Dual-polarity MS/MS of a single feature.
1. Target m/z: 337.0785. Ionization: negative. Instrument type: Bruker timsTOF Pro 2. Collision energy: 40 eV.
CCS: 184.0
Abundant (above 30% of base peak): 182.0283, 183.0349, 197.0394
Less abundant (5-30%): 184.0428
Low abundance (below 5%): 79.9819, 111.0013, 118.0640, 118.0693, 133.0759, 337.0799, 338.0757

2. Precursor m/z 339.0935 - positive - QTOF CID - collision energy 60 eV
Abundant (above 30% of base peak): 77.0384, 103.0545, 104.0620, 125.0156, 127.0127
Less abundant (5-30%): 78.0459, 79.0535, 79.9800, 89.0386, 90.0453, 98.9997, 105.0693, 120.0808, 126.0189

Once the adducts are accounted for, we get 338.0858 from 337.0785 as [M-H]-; 338.0862 from 339.0935 as [M+H]+.
Q: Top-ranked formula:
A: C16H19ClN2O2S
Q: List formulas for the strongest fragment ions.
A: from the [M+H]+ precursor, 125.0156 C7H6Cl+, 104.0620 C8H8+, 103.0545 C8H7+, 79.9800 H2NO2S+, 77.0384 C6H5+
Q: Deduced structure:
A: CC(c1cccc(S(N)(=O)=O)c1)N(C)Cc1ccc(Cl)cc1
